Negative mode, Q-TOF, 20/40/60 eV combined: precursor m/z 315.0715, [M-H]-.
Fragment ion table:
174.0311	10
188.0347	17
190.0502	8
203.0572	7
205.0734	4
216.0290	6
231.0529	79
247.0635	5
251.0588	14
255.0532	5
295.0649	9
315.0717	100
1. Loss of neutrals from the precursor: FH (hydrogen fluoride) to 295.0649
2. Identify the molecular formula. C12H11F3N4O3
3. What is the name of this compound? N-{1,3-dimethyl-2,4-dioxo-1H,2H,3H,4H-pyrido[2,3-d]pyrimidin-6-yl}-3,3,3-trifluoropropanamide
4. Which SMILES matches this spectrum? Cn1c(=O)c2cc(NC(=O)CC(F)(F)F)cnc2n(C)c1=O
